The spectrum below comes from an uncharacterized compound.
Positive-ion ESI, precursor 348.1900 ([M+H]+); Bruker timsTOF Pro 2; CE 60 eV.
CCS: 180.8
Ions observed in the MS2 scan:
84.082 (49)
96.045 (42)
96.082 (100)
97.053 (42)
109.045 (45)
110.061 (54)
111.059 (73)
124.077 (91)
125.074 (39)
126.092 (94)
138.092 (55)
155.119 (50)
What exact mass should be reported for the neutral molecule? 347.1821. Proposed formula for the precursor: C16H25F3N3O2+. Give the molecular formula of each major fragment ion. 155.119 C8H15N2O+; 126.092 C7H12NO+; 109.045 C7H6F+; 97.053 C5H7NO+; 96.082 C6H10N+; 96.045 C5H6NO+; 84.082 C5H10N+. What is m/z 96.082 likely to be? C6H10N+. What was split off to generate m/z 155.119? C8H10F3NO. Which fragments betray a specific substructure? 84.082 = tetrahydropyridinium (piperidine type). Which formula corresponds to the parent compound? C16H24F3N3O2. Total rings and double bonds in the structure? 5. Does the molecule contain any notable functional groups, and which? lactam, urea, piperidine, trifluoromethyl. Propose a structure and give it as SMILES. CN1CC2C(CCCN2C(=O)NC(C2CCCC2)C(F)(F)F)C1=O.
